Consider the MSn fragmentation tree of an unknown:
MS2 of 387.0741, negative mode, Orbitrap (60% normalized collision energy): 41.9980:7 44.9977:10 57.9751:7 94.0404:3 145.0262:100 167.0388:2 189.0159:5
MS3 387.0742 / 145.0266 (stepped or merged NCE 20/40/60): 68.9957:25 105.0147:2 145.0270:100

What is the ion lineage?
C15H14F3N4O3S-, minus C8H10N4O3S gives C7H4F3-
Q: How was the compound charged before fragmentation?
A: [M+HCOO]-
Q: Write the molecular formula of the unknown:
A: C14H13F3N4OS
Q: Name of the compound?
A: N-[1-(5-Methyl-1,3,4-thiadiazol-2-yl)azetidin-3-yl]-2-(trifluoromethyl)benzamide
Q: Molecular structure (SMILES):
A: Cc1nnc(N2CC(NC(=O)c3ccccc3C(F)(F)F)C2)s1
